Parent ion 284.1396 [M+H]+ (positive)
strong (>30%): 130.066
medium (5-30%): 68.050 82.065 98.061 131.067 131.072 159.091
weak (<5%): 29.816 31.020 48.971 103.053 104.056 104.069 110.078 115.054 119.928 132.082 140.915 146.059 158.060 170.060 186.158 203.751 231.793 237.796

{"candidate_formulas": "C16H17N3O2 (+0.9 ppm), C13H21ClF3N (+3.0 ppm), C11H18ClN7 (+3.9 ppm), C11H17F4N3O (+5.5 ppm), C9H22N3O5P (+9.2 ppm); 22 CHNOPSFCl formulas within 10 ppm", "formula": "C16H17N3O2", "fragments": "130.066 C9H8N+, 98.061 C5H8NO+, 68.050 C4H6N+", "smiles": "C(=O)(Cc1c[nH]c2ccccc12)NCc1c(C)noc1C", "name": "N-[(3,5-dimethyl-1,2-oxazol-4-yl)methyl]-2-(1H-indol-3-yl)acetamide", "instrument": "Bruker timsTOF Pro 2", "collision_energy": "40 eV", "ccs": "237.4"}
